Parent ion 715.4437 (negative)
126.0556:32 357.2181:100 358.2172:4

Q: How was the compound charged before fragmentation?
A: [2M-H]-
Q: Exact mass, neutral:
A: 358.2256
Q: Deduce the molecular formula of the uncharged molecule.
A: C21H30N2O3
Q: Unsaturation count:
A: 8
Q: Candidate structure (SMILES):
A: Cc1ccc(CCC2CCN(C(=O)CN3CCC(C(=O)O)C3)CC2)cc1
Q: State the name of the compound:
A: 1-(2-{4-[2-(4-methylphenyl)ethyl]piperidin-1-yl}-2-oxoethyl)pyrrolidine-3-carboxylic acid
Q: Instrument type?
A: Bruker timsTOF Pro 2
Q: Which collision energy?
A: 60 eV
Q: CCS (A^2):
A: 267.9
